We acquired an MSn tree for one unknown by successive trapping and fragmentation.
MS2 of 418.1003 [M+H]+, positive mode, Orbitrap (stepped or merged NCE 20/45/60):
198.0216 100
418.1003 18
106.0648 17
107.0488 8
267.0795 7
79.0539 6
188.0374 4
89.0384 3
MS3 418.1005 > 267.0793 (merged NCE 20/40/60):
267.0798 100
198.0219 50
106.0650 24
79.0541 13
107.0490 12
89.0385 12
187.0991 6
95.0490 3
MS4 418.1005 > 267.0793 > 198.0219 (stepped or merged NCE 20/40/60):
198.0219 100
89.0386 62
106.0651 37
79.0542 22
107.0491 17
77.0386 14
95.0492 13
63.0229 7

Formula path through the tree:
C18H20N5O3S2+ -(C6H5N3S)-> C12H15N2O3S+ -(C4H7N)-> C8H8NO3S+
Write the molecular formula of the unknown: C18H19N5O3S2. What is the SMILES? Cc1ccc(S(N)(=O)=O)cc1C(=O)N1CCN(c2ncnc3sccc23)CC1.
